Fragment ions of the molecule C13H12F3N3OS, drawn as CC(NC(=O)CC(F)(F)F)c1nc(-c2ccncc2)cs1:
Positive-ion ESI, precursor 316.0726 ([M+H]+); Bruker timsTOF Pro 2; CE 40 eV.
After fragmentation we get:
mass_to_charge=104.0504 int=165
mass_to_charge=119.0610 int=105
mass_to_charge=131.0614 int=30
mass_to_charge=136.0224 int=154
mass_to_charge=163.0333 int=985
mass_to_charge=165.0296 int=48
mass_to_charge=172.0874 int=29
mass_to_charge=189.0490 int=464
mass_to_charge=190.0467 int=1000
mass_to_charge=192.0446 int=74
mass_to_charge=204.0587 int=50 id=C10H10N3S+
mass_to_charge=205.0664 int=123
mass_to_charge=232.0546 int=58 id=C11H10N3OS+
mass_to_charge=296.0671 int=93 id=C13H12F2N3OS+
mass_to_charge=301.0504 int=59 id=C12H10F3N3OS+
mass_to_charge=316.0732 int=652 id=C13H13F3N3OS+
CCS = 171.0
